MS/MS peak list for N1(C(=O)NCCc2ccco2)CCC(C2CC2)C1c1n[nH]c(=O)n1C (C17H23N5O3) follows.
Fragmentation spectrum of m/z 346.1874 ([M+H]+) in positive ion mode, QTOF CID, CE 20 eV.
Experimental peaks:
MZ	intensity
95.049	3
100.051	6
110.097	78
180.113	3
192.113	4
209.140	100
235.119	39
247.145	3
252.145	5
346.187	14
Collision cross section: 179.3
